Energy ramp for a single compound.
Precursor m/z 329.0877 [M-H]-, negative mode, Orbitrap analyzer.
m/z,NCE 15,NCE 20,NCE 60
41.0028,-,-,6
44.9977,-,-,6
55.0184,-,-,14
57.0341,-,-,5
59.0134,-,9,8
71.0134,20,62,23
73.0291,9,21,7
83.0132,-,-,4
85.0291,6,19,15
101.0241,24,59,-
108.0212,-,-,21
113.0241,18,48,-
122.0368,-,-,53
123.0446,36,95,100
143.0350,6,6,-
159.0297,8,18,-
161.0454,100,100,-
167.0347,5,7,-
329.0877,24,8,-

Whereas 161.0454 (C6H9O5-) is the most intense fragment under gentle conditions, 123.0446 (C7H7O2-) prevails under harsh ones.
- Annotate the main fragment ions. 161.0454 C6H9O5-, 159.0297 C6H7O5-, 123.0446 C7H7O2-, 122.0368 C7H6O2-, 113.0241 C5H5O3-, 108.0212 C6H4O2-, 101.0241 C4H5O3-, 85.0291 C4H5O2-
- What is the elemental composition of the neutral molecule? C14H18O9
- What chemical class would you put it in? Organic oxygen compounds > Organooxygen compounds > Carbohydrates and carbohydrate conjugates
- Natural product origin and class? Shikimates and Phenylpropanoids; Phenolic acids (C6-C1); Simple phenolic acids
- Structure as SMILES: O=C(O)Cc1cc(O)ccc1OC1OC(CO)C(O)C(O)C1O
- Assigned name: Phaseoloidin
